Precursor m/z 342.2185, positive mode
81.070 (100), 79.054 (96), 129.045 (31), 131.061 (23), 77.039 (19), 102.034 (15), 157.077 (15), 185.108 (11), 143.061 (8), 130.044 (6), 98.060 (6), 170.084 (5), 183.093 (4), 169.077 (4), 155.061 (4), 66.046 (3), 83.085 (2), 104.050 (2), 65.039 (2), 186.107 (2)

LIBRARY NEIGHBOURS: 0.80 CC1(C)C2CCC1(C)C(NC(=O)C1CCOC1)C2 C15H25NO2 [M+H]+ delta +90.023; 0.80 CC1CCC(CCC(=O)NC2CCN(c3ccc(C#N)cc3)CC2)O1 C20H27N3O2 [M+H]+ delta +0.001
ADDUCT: [M+H]+
CANDIDATE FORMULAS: C11H29FN7O2P (+2.3 ppm), C20H27N3O2 (+2.6 ppm), C13H32N3O5P (+9.6 ppm); 29 CHNOPSFCl formulas within 10 ppm
FORMULA: C20H27N3O2
DIAGNOSTIC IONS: 77.039 = phenyl
RDBE: 9
SMILES: COCCC1(C(=O)NC2CCN(c3ccc(C#N)cc3)CC2)CCC1
NAME: N-[1-(4-cyanophenyl)piperidin-4-yl]-1-(2-methoxyethyl)cyclobutane-1-carboxamide
INSTRUMENT: Bruker timsTOF Pro 2
COLLISION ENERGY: 60 eV
CCS: 188.2
